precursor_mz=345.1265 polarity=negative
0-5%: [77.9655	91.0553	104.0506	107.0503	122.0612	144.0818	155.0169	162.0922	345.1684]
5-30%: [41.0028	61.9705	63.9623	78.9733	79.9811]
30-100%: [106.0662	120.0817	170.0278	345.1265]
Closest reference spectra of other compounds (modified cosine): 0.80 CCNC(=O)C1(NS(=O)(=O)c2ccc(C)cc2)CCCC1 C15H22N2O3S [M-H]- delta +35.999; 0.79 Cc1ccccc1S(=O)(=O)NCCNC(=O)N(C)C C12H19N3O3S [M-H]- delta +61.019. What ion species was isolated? [M-H]-. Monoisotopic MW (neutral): 346.1351. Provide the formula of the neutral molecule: C18H22N2O3S. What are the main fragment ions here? 170.0278 C7H8NO2S-; 120.0817 C8H10N-; 106.0662 C7H8N-. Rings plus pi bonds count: 9. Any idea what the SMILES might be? Cc1ccc(S(=O)(=O)NCCC(=O)Nc2c(C)cccc2C)cc1. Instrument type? Orbitrap ID-X, MSn scans merged into one pseudo-MS2. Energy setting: NCE 20/40/45/60 merged.
